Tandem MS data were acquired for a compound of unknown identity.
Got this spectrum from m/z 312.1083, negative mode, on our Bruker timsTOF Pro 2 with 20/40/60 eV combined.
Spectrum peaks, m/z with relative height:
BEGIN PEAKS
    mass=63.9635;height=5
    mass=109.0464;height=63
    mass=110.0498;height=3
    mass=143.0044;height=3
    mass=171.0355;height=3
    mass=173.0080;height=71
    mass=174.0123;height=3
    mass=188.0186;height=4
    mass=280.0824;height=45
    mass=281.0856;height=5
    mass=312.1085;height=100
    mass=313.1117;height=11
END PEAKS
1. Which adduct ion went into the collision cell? [M-H]-
2. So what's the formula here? C15H20FNO3S
3. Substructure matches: methoxy, sulfonamide, benzene ring, aryl fluoride
4. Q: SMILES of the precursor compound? COC1CC(NS(=O)(=O)Cc2cccc(F)c2)C12CCC2
